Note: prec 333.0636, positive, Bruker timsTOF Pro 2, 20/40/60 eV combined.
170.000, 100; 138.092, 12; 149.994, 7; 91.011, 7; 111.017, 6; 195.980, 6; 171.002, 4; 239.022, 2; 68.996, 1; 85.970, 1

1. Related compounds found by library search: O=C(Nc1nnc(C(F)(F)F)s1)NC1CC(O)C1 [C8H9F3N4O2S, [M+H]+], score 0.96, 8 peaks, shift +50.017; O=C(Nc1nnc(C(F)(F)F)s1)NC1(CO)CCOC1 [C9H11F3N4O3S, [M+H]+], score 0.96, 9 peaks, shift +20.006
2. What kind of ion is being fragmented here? [M+H]+
3. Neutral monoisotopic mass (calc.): 332.0555
4. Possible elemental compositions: C12H11F3N4O2S (+2.5 ppm), C9H19Cl2N4O3P (-2.6 ppm), C17H8F4N2O (-2.9 ppm), C14H10ClFN6O (-7.7 ppm); 102 CHNOPSFCl formulas within 10 ppm
5. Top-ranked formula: C12H11F3N4O2S
6. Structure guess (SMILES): C(F)(F)(F)c1nnc(NC(=O)NCCOc2ccccc2)s1
